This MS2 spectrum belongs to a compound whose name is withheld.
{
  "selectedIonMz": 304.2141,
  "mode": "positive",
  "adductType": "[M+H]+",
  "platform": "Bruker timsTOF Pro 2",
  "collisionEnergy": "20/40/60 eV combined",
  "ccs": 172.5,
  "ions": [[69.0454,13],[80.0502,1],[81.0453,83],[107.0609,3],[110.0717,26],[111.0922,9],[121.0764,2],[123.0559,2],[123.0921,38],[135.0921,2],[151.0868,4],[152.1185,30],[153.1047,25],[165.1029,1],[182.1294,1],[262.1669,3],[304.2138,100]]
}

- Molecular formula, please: C16H25N5O
- Which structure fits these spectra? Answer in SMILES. CC(C)n1cncc1CNCC1CCCOC1c1cn[nH]c1
